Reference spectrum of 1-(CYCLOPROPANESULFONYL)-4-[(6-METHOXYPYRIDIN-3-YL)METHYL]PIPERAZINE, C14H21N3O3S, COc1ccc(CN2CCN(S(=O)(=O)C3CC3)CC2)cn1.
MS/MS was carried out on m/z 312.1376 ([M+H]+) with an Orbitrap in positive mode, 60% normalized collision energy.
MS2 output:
53.038  23, 67.054  8, 94.065  20, 122.060  100
